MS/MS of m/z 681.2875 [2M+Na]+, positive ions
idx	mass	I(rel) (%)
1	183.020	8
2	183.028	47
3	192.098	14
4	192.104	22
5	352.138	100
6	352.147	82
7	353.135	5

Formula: C16H19N5O3
Rdbe: 10
Smiles: COCCN(Cc1ccc(C)o1)C(=O)Nc1nnc2ccccn12
Instrument: Bruker timsTOF Pro 2
Collision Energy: 40 eV
Ccs: 265.1
